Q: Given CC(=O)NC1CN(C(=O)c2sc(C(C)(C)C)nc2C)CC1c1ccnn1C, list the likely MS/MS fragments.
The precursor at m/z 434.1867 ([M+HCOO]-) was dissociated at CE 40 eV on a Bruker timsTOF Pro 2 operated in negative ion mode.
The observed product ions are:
m/e:
388.182 329.145 280.113 238.101 190.099 178.099 154.070 125.035 83.025 70.997
relative abundance:
251 115 999 25 29 36 269 228 317 71
annotation:
[C19H26N5O2S-] [C17H21N4OS-] [C13H18N3O2S-] [C11H16N3OS-] [C10H12N3O-] [C9H12N3O-] [C8H12NS-] [C5H5N2O2-] - -
